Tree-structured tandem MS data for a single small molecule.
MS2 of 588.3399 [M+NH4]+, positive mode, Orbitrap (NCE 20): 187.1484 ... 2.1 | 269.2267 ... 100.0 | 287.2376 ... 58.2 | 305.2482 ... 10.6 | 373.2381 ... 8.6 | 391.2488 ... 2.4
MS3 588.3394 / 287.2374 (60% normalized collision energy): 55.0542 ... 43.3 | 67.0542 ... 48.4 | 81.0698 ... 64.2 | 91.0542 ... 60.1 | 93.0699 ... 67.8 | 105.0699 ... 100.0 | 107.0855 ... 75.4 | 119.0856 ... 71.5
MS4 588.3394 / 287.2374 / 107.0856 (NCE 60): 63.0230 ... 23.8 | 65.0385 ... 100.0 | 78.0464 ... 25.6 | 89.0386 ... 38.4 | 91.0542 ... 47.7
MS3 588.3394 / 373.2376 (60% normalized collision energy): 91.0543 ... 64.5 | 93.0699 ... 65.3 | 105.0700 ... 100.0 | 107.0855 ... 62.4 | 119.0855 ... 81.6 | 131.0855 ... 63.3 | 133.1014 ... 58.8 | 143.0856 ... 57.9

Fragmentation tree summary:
C29H50NO11+, minus C9H19NO10 gives C20H31O+, minus C12H20O gives C8H11+
C29H50NO11+, minus C6H17NO7 gives C23H33O4+
Molecular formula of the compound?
C29H46O11
Annotation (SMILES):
C=C1C(OC2OC(CO)C(O)C(O)C2O)CC2C(C)(C)C(O)CCC2(C)C1CCC(C)=CCOC(=O)CC(=O)O
